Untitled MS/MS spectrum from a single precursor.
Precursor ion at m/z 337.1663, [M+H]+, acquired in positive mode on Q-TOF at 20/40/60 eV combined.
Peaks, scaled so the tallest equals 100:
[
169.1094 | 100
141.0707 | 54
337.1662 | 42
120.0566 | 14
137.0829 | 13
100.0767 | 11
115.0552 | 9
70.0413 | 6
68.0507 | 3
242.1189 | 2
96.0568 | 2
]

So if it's [M+H]+, the molecule itself is 337.1663 - 1.0073 = 336.1590 Da.
Entry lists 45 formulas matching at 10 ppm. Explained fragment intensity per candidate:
C12H20N10S -0.9 ppm, 100%
C19H20N4O2 +1.2 ppm, 100%
C14H21ClN8 +3.7 ppm, 100%
C17H19F3N4 +8.5 ppm, 100%
C15H16N10 +9.2 ppm, 100%
Fragment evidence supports C19H20N4O2 and C15H16N10 equally; accepted formula C19H20N4O2 at +1.2 ppm with RDBE 12.
Fragment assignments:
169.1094 C7H13N4O+, loss of C12H8O
141.0707 C11H9+, loss of C8H12N4O2
137.0829 C6H9N4+, loss of C13H12O2
120.0566 C6H6N3+, loss of C13H15NO2
100.0767 C5H10NO+, loss of C14H11N3O
70.0413 C2H4N3+, loss of C17H17NO2
Structural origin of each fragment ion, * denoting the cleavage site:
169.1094 *N1CC(OC)CC1c1ncn[nH]1
141.0707 *Cc1ccc2ccccc2c1
137.0829 *C1CC(c2ncn[nH]2)N(*)C1
100.0767 *C1CC(OC)CN1*
Candidate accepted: COC1CC(c2ncn[nH]2)N(C(=O)Cc2ccc3ccccc3c2)C1, C19H20N4O2.
